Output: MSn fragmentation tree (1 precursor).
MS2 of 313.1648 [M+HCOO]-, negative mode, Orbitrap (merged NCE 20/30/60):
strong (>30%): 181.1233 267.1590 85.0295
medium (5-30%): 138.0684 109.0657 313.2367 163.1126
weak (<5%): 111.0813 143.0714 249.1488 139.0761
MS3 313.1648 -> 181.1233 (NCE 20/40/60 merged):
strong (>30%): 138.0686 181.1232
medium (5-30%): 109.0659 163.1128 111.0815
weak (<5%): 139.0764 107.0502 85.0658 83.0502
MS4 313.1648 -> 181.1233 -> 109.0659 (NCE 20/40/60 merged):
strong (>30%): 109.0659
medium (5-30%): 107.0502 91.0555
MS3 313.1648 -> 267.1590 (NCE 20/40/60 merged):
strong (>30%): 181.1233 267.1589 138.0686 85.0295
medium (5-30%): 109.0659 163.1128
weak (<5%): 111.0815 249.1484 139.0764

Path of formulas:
C16H25O6- -(C5H8O4)-> C11H17O2- -(C4H8O)-> C7H9O-
C16H25O6- -(CH2O2)-> C15H23O4-
Question: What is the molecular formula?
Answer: C15H24O4
Question: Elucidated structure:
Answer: CC(C)C(=O)C1(C(C)CC(=O)O)CCC(C)C(=O)C1
Question: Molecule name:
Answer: Acoric acid
